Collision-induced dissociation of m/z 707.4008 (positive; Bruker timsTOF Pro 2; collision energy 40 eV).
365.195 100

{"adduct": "[2M+Na]+", "formula": "C19H26N4O2", "precursor_ion": "C38H52N8NaO4+", "fragments": "365.195 C19H26N4NaO2+", "rdbe": "9"}
